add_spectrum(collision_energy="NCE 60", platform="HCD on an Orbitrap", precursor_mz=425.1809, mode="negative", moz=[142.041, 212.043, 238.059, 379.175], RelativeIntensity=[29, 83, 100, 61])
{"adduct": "[M+HCOO]-", "formula": "C19H23F3N4O", "smiles": "FC(F)(F)c1nc(NC2CCN(CC3CCCO3)CC2)c2ccccc2n1"}
